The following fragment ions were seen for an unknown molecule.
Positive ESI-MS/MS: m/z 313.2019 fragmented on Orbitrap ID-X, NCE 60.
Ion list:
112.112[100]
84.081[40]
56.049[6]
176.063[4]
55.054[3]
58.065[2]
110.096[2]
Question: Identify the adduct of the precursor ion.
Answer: [M+H]+
Question: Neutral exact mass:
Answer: 312.1950
Question: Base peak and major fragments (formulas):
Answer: 112.112 C7H14N+, 84.081 C5H10N+, 56.049 C3H6N+, 55.054 C4H7+
Question: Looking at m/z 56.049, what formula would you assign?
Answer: C3H6N+
Question: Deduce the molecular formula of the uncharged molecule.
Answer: C18H24N4O
Question: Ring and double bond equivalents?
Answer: 9
Question: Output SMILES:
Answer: CCN1CCCC1CNCc1cccc(Oc2ncccn2)c1
Question: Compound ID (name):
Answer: N-[(1-ethyl-2-pyrrolidinyl)methyl]-N-[3-(2-pyrimidinyloxy)benzyl]amine
